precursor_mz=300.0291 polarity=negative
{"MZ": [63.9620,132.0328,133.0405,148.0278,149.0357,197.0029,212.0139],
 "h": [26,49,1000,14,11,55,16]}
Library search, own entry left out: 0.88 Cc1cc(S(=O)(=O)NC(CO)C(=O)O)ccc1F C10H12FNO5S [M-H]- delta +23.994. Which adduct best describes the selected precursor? [M-H]-. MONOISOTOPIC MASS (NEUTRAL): 301.0369. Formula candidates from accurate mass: C12H8N5O3P (-0.3 ppm), C11H4FN7O3 (+1.4 ppm), C10H11N3O6S (-1.6 ppm), C18H7NO4 (-3.8 ppm); 33 CHNOPSFCl formulas within 5 ppm. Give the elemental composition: C10H11N3O6S. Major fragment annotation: 197.0029 C7H5N2O3S-; 133.0405 C7H5N2O-; 132.0328 C7H4N2O-. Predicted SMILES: O=C(O)C(CO)NS(=O)(=O)c1ccc2[nH]c(=O)[nH]c2c1. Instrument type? Orbitrap ID-X. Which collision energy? 60% (normalized).
